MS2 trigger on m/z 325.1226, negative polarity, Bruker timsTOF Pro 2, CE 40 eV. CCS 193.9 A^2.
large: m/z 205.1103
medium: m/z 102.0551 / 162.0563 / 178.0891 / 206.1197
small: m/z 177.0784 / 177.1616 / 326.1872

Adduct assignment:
[M-H]-
Formula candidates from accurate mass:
C15H22N2O4S (-0.5 ppm), C16H15FN6O (+2.3 ppm), C21H17F3 (+5.0 ppm), C15H22F4OS (-8.8 ppm); 54 CHNOPSFCl formulas within 10 ppm
Formula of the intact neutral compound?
C15H22N2O4S
Precursor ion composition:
C15H21N2O4S-
Structural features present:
amide, sulfonamide, benzene ring
Write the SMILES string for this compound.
CCOCC(=O)Nc1ccc(C)c(S(=O)(=O)NC2CC2)c1C
